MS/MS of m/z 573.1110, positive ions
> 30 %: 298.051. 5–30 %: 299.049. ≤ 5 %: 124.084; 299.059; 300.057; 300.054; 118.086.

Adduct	[2M+Na]+
Formula	C14H13NO3S
Fragments	298.051 C14H13NNaO3S+
Smiles	O=C(O)C1CCN(C(=O)c2cc3ccccc3s2)C1
Name	1-(1-benzothiophene-2-carbonyl)pyrrolidine-3-carboxylic acid
Instrument	Bruker timsTOF Pro 2
Collision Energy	40 eV
Ccs	225.1
